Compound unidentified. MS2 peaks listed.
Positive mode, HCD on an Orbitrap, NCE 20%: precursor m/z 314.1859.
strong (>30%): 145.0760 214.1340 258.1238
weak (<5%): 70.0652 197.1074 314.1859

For [M+H]+ the neutral molecule weighs 314.1859 - 1.0073 = 313.1786.
Candidates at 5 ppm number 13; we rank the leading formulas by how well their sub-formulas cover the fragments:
C8H21F2N9O2 0.0 ppm, 100%
C18H23N3O2 -1.3 ppm, 100%
C10H27N5O4S +0.8 ppm, 84%
Fragment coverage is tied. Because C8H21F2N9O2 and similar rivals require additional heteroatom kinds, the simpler C18H23N3O2 is chosen (-1.3 ppm; RDBE 9).
Peak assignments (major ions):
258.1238 C14H16N3O2+, loss of butene (C4H8)
214.1340 C13H16N3+, loss of a Boc group, as isobutene + CO2 (C5H8O2)
145.0760 C9H9N2+, loss of C9H15NO2
Each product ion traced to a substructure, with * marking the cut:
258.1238 *OC(=O)N1CCCC1c1ncc(-c2ccccc2)[nH]1
214.1340 *N1CCCC1c1ncc(-c2ccccc2)[nH]1
145.0760 *c1ncc(-c2ccccc2)[nH]1
Assigned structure C(C)(C)(C)OC(=O)N1CCCC1c1ncc(-c2ccccc2)[nH]1; molecular formula C18H23N3O2.
